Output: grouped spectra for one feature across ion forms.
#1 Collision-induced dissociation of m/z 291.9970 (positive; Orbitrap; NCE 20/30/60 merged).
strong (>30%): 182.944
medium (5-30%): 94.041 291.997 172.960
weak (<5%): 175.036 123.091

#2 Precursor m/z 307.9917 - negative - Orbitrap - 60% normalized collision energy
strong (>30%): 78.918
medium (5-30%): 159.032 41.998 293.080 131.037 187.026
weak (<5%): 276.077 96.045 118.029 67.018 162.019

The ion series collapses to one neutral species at 309.0003 from 291.9970 as [M+H-H2O]+; 308.9990 from 307.9917 as [M-H]-.
Q: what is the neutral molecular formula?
C13H12BrNO3
Which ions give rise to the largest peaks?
from the [M-H]- precursor, 131.037 C8H5NO-, 96.045 C5H6NO-, 78.918 Br-, 41.998 CNO-
Enter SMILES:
O=C(NCC(O)c1ccoc1)c1ccccc1Br
